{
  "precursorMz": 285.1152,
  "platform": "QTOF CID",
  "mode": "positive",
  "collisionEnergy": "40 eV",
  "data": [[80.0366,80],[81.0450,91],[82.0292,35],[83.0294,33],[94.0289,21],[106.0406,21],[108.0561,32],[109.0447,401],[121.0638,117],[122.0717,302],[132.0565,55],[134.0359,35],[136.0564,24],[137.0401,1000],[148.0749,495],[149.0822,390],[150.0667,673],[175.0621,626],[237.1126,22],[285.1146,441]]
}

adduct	[M+H]+
diagnostic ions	109.0447 = fluorobenzyl
formula	C15H13FN4O
rdbe	11
smiles	c1c(C(=O)Nc2ccc3nc(C)nn3c2)ccc(F)c1C
